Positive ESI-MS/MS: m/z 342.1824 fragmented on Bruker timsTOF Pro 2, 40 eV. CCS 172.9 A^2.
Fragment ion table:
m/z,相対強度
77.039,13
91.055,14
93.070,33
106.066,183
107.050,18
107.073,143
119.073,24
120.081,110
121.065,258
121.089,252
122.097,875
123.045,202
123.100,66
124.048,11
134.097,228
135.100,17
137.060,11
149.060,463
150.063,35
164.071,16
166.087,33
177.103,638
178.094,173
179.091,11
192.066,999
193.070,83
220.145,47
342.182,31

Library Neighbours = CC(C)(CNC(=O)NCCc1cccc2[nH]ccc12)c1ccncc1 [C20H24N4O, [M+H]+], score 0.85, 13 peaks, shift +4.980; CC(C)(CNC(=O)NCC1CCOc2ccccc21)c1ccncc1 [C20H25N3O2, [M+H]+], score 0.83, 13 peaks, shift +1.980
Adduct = [M+H]+
Candidate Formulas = C13H29Cl2N5O (+0.6 ppm), C17H28NO4P (-1.4 ppm), C19H23N3O3 (+3.5 ppm), C9H21F2N9O3 (+4.6 ppm), C13H28ClN3O5 (+9.9 ppm); 41 CHNOPSFCl formulas within 10 ppm
Formula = C19H23N3O3
Precursor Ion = C19H24N3O3+
Fragments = 192.066 C10H10NO3+, 177.103 C10H13N2O+, 149.060 C9H9O2+, 134.097 C9H12N+, 123.045 C7H7O2+, 122.097 C8H12N+, 121.089 C8H11N+, 121.065 C8H9O+
Smiles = CC(C)(CNC(=O)N1CCOc2cc(O)ccc2C1)c1ccncc1
